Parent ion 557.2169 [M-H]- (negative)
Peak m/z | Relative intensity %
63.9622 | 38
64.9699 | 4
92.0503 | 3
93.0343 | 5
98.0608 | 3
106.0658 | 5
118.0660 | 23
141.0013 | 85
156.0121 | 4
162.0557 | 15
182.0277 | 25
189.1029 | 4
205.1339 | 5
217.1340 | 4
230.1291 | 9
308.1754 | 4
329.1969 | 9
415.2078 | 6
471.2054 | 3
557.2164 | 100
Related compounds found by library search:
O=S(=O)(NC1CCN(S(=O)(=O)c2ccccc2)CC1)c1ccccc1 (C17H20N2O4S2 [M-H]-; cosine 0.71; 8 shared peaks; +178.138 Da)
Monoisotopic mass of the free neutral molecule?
558.2261
Candidate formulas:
C29H38F4O2S2 (-1.4 ppm), C23H44Cl2F4N2S2 (-3.1 ppm), C26H34N6O6S (-3.4 ppm), C32H32F2N4OS (-4.1 ppm); 259 CHNOPSFCl formulas within 5 ppm
What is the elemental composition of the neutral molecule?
C26H34N6O6S
Key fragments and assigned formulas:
182.0277 C8H8NO2S-; 162.0557 C9H8NO2-; 141.0013 C6H5O2S-; 118.0660 C8H8N-; 63.9622 O2S-
Structure, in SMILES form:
N(C(=O)CCCCN=C(N)N)c1ccc(CC(NC(=O)C2CCCN2S(=O)(=O)c2ccccc2)C(=O)O)cc1
Which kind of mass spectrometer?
Orbitrap ID-X, MSn scans merged into one pseudo-MS2
Which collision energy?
stepped or merged NCE 20/40/45/60
